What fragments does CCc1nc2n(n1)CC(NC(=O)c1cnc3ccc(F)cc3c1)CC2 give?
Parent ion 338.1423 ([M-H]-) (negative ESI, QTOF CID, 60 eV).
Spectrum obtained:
Strong (30-100%): 146.0413
Medium (5-30%): 95.0490,109.0643,126.0362,148.0876
Weak (0-5%): 110.0722,122.0727
Collision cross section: 186.8
